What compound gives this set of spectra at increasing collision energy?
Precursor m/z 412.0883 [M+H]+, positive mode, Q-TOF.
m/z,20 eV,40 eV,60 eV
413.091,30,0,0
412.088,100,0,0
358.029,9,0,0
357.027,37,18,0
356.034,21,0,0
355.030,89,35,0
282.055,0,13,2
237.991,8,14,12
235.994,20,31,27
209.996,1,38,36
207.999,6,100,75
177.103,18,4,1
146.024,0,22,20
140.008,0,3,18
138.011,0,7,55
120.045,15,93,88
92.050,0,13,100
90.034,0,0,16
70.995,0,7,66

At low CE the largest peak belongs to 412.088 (C21H19ClN3O2S+); by high CE, 92.050 (C6H6N+) is largest.
Question: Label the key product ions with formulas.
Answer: 355.030 C18H12ClN2O2S+; 235.994 C11H7ClNOS+; 207.999 C10H7ClNS+; 177.103 C10H13N2O+; 146.024 C8H4NO2+; 120.045 C7H6NO+; 92.050 C6H6N+; 90.034 C6H4N+
Question: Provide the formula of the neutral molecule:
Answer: C21H18ClN3O2S
Question: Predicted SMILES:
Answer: O=C(Cc1csc(-c2ccccc2Cl)n1)Nc1cccc(C(=O)NC2CC2)c1
